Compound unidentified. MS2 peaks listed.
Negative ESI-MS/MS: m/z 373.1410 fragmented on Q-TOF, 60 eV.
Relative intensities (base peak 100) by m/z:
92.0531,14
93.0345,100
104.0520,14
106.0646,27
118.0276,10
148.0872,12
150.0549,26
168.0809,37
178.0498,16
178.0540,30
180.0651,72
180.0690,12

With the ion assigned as [M+HCOO]-, the free molecule has mass 373.1410 - 44.9982 = 328.1428.
Q: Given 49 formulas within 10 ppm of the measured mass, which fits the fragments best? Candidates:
C11H20N8O2S -0.6 ppm, 100%
C18H20N2O4 +1.5 ppm, 100%
C15H21FN2O5 -2.0 ppm, 100%
Equal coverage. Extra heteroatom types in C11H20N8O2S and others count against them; C18H20N2O4 stands (+1.5 ppm, RDBE 10).
With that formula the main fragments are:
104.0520 C7H6N-, loss of C12H15NO6
93.0345 C6H5O-, loss of C13H16N2O5
92.0531 C6H6N-, loss of C13H15NO6
Proposed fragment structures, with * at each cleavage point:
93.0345 *Oc1cccc(*)c1
92.0531 *Nc1ccccc1
Compound: CC(Oc1cccc(C(=O)NCCO)c1)C(=O)Nc1ccccc1; Formula: C18H20N2O4
